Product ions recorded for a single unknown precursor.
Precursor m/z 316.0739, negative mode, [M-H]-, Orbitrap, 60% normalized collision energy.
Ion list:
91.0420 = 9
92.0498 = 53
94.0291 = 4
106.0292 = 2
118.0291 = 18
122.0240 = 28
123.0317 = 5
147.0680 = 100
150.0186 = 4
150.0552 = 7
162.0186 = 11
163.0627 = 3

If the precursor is [M-H]-, then M = 316.0739 + 1.0073 = 317.0812 Da.
Got 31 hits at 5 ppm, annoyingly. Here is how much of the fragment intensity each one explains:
C15H12FN3O4 0.0 ppm, 100%
C17H16ClNO3 -2.2 ppm, 100%
C18H11N3O3 +3.6 ppm, 100%
No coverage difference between C17H16ClNO3 and C18H11N3O3 was observed; formula = C17H16ClNO3 (-2.2 ppm, RDBE 10).
Identify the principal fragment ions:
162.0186 C8H4NO3-, loss of C9H11Cl
147.0680 C9H9NO-, loss of C8H6ClO2
118.0291 C7H4NO-, loss of C10H11ClO2
92.0498 C6H6N-, loss of C11H9ClO3
91.0420 C6H5N-, loss of C11H10ClO3
Candidate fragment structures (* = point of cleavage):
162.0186 *OC(=O)c1ccc(NC(*)=O)cc1
147.0680 *c1ccc(NC(=O)CC)cc1
92.0498 *Nc1ccc(*)cc1
91.0420 *Nc1ccc(*)cc1
Everything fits 2-chlorobenzyl 4-(propionylamino)benzoate, C17H16ClNO3, SMILES CCC(=O)Nc1ccc(C(=O)OCc2ccccc2Cl)cc1.
